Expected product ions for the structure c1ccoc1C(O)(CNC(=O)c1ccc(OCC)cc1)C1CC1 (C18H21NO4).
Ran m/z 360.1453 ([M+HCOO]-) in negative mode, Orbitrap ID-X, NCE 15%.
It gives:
big peaks: 44.9976,314.1395. mid-size peaks: 246.1130.
